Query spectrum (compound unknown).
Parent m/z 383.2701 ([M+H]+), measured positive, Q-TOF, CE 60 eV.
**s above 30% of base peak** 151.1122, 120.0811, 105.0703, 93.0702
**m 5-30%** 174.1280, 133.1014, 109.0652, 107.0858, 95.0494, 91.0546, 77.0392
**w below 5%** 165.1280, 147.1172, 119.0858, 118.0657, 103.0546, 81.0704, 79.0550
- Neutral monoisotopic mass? 382.2620
- Annotated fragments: 151.1122 C10H15O+, 120.0811 C8H10N+, 105.0703 C8H9+, 95.0494 C6H7O+, 93.0702 C7H9+
- Neutral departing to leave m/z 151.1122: C14H20N2O
- Substructure-indicative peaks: 91.0546 = benzyl/tropylium, 77.0392 = phenyl
- What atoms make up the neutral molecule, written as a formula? C24H34N2O2
- RDBE: 9
- Structural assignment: O=C(CC12CC3CC(CC(O)(C3)C1)C2)NCc1ccccc1CN1CCCC1
